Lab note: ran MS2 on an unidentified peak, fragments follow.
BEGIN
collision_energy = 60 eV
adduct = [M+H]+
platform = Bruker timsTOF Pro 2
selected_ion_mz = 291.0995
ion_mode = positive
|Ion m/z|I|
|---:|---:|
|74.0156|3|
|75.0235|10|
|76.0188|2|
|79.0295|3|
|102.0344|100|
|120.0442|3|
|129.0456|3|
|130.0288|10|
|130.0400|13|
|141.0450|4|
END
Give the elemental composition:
C15H10N6O
What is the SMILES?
N#Cc1ccc(C(=O)Nc2cnn(-c3ncccn3)c2)cc1
What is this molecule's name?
4-cyano-N-[1-(pyrimidin-2-yl)-1H-pyrazol-4-yl]benzamide
